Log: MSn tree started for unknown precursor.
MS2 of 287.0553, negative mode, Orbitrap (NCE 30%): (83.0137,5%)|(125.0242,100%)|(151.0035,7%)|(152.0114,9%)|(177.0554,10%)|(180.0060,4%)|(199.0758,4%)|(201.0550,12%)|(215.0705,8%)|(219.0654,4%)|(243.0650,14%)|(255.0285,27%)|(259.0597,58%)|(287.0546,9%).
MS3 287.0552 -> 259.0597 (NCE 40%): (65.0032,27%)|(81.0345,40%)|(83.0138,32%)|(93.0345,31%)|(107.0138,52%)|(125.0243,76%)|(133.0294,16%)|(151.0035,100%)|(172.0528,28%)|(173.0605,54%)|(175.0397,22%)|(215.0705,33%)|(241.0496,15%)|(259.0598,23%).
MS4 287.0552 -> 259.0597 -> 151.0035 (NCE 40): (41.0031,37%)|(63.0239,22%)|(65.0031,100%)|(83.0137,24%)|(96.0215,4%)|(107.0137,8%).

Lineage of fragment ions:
C15H11O6- -(CO)-> C14H11O5- -(C7H8O)-> C7H3O4-
Adduct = [M-H]-
Formula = C15H12O6
Class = Aurone flavonoids / Auronols
Smiles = O=C1c2c(O)cc(O)cc2OC1(O)Cc1ccc(O)cc1
Name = Maesopsin
Main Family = Rhamnaceae
